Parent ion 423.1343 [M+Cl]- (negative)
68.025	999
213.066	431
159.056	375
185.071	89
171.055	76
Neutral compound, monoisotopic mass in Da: 388.1648
Molecular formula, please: C21H20N6O2
From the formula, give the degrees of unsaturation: 15
Can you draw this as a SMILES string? O=C(CCCc1nc(=O)c2ccccc2[nH]1)Nc1ccc(Cn2cncn2)cc1
MS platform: Orbitrap ID-X
Which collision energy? 60% (normalized)
